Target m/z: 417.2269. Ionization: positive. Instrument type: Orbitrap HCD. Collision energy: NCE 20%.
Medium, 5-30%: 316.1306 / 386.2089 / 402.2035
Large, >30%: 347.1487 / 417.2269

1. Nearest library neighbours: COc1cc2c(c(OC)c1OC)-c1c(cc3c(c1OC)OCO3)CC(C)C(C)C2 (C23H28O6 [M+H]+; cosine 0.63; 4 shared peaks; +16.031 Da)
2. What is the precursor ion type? [M+H]+
3. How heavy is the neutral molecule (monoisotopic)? 416.2199
4. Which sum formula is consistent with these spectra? C24H32O6
5. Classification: Phenylpropanoids and polyketides > Tannins > Hydrolyzable tannins
6. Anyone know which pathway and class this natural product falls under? Shikimates and Phenylpropanoids; Lignans
7. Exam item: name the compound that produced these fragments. schisandrin A
8. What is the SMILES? COc1cc2c(c(OC)c1OC)-c1c(cc(OC)c(OC)c1OC)CC(C)C(C)C2
9. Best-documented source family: Schisandraceae
